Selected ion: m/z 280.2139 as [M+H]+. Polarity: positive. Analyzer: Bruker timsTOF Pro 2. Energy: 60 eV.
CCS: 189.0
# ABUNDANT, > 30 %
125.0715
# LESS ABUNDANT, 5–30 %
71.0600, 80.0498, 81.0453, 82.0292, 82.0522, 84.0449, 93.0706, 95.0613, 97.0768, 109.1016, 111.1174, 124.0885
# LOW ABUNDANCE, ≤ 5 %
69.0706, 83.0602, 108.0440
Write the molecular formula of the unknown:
C14H25N5O
Any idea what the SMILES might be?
NCCCn1cc(C(=O)NCCC2CCCCC2)nn1
